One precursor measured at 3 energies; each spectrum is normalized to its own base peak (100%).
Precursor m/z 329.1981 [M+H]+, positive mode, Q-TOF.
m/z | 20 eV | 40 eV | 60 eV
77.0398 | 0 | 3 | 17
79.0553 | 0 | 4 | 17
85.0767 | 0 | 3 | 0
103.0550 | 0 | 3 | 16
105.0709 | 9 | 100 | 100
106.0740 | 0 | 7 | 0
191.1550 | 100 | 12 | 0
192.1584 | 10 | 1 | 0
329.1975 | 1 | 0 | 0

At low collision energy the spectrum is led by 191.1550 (C12H19N2+); at high energy, 105.0709 (C8H9+) takes over.
1. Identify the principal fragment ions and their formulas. 191.1550 C12H19N2+, 105.0709 C8H9+, 103.0550 C8H7+, 79.0553 C6H7+, 77.0398 C6H5+
2. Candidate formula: C18H24N4O2
3. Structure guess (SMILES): Cc1cccc(CN2CCN(C(=O)Nc3c(C)noc3C)CC2)c1
4. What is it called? N-(3,5-dimethyl-1,2-oxazol-4-yl)-4-[(3-methylphenyl)methyl]piperazine-1-carboxamide
